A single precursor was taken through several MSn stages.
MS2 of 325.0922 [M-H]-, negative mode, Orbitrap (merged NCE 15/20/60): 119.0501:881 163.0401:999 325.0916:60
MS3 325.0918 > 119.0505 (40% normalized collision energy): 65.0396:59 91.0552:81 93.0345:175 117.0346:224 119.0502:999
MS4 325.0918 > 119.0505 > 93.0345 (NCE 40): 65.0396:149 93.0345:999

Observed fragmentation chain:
C15H17O8- -(C7H10O7)-> C8H7O- -(C2H2)-> C6H5O-
Formula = C15H18O8
Name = Melilotoside
Smiles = O=C(O)C=Cc1ccccc1OC1OC(CO)C(O)C(O)C1O
